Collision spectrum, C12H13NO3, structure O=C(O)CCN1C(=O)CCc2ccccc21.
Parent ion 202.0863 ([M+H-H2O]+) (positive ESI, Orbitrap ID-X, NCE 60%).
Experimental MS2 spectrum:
55.018 : 24%
79.054 : 3%
91.054 : 3%
95.049 : 3%
103.054 : 2%
105.069 : 13%
106.065 : 7%
115.054 : 21%
117.057 : 70%
130.065 : 16%
131.073 : 7%
132.080 : 100%
133.065 : 3%
148.075 : 6%
